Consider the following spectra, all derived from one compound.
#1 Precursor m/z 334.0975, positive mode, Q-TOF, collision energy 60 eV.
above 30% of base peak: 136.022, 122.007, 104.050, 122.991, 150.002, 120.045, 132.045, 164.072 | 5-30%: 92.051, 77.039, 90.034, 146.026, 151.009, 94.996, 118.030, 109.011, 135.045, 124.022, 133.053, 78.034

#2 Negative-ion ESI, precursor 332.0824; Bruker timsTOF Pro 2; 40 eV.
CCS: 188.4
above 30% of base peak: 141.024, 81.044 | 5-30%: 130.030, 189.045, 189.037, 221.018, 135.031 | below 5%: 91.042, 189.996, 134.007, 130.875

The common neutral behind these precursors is 333.0902 from 334.0975 as [M+H]+, 333.0897 from 332.0824 as [M-H]-.
Formula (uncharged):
C14H15N5O3S
Give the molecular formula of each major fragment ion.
from the [M-H]- precursor, 189.996 C9H4NO2S-; 141.024 C4H5N4S-; 134.007 C7H4NS-; 130.030 C8H4NO-
SMILES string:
COC(=O)c1cccc(NC(=O)CSc2nnnn2C2CC2)c1
